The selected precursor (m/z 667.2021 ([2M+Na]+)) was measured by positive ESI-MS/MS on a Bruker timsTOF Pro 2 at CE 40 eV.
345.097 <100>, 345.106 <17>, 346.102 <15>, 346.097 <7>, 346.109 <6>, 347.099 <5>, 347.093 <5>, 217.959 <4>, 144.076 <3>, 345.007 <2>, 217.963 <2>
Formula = C12H17F3N4OS
